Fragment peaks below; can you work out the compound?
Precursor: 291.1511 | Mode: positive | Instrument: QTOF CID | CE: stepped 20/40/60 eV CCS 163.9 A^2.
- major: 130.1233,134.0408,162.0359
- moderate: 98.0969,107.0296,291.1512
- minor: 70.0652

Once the [M+H]+ adduct is accounted for, M = 291.1511 - 1.0073 = 290.1438 Da.
The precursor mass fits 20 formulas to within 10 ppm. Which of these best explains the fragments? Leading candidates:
C7H21F2N6O2P +2.3 ppm, 80%
C16H19FN2O2 +2.6 ppm, 100%
C19H18N2O +6.6 ppm, 80%
C11H22N4O3S +8.8 ppm, 95%
C16H19FN2O2 explains the most fragment signal, so it is taken as the formula (+2.6 ppm, 8 rings plus double bonds).
Fragment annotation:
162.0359 C9H5FNO+, loss of C7H15NO
134.0408 C8H5FN+, loss of C8H15NO2
130.1233 C7H16NO+, loss of C9H4FNO
98.0969 C6H12N+, loss of C10H8FNO2
Final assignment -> 4-fluoro-3-[3-(methoxymethyl)-3-methylpyrrolidine-1-carbonyl]-1H-indole, C16H19FN2O2, COCC1(C)CCN(C(=O)c2c[nH]c3cccc(F)c23)C1
